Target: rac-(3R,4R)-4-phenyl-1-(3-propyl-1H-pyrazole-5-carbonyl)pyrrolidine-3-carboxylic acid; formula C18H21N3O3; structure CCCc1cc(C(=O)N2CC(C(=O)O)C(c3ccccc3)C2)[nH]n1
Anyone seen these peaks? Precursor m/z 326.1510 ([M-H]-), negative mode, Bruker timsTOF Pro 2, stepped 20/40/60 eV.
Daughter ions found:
        mass       Height
     109.077           28
     117.071          208
     152.083          999
     164.083           60
     173.061           26
     282.162          135
     308.140           31
     326.151          674
Ion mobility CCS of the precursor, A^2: 185.2
